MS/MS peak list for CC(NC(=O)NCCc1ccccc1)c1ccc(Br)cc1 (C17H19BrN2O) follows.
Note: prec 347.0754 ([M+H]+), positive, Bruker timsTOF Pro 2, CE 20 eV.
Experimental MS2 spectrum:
104.062:21[C8H8+] 105.070:598[C8H9+] 122.097:490[C8H12N+] 165.103:999[C9H13N2O+] 182.981:482[C8H8Br+] 347.076:324[C17H20BrN2O+]
CCS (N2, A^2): 171.8
